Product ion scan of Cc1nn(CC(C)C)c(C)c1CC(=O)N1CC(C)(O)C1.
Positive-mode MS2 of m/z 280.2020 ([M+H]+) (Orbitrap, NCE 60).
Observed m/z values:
strong (>30%): 109.0757
medium (5-30%): 57.0696 68.0492 70.0648 88.0753 137.0706
weak (<5%): 165.1384 166.0973
